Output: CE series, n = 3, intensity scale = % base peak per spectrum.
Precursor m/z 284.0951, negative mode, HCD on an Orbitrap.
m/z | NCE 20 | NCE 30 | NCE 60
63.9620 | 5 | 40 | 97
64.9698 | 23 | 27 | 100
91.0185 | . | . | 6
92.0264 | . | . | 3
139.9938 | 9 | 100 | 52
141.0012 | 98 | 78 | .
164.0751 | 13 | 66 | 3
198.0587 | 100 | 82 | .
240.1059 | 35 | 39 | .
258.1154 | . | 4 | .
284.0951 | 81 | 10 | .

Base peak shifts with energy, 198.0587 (C9H12NO2S-) first, then 64.9698 (HO2S-) at the top of the ramp.
{"adduct": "[M-H]-", "fragments": "240.1059 C12H18NO2S-; 198.0587 C9H12NO2S-; 164.0751 C6H14NO2S-; 141.0012 C6H5O2S-; 139.9938 C6H4O2S-; 64.9698 HO2S-; 63.9620 O2S-", "formula": "C13H19NO4S", "smiles": "CCCN(CCC)S(=O)(=O)c1ccc(C(=O)O)cc1", "name": "probenecid"}
